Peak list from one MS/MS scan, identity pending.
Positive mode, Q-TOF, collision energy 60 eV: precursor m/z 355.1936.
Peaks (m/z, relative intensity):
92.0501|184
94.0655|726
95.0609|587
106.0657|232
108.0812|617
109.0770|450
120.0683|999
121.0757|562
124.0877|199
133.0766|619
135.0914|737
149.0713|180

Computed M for [M+H]+: 355.1936 - 1.0073 = 354.1863
Formula: C20H23FN4O, +2.1 ppm, RDBE 11 (one of 46 candidates at 10 ppm).
Which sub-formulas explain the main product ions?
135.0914 C8H11N2+, loss of C12H13FN2O
133.0766 C8H9N2+, loss of C12H15FN2O
121.0757 C7H9N2+, loss of C13H15FN2O
120.0683 C7H8N2+, loss of C13H16FN2O
108.0812 C7H10N+, loss of C13H14FN3O
95.0609 C5H7N2+, loss of C15H17FN2O
94.0655 C6H8N+, loss of C14H16FN3O
Annotated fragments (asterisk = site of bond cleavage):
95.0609 *C(*)c1cn(C)cn1
The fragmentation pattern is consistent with Cn1cnc(C2CNCC2C(=O)N2CC3(CCC3)c3c(F)cccc32)c1, formula C20H23FN4O.
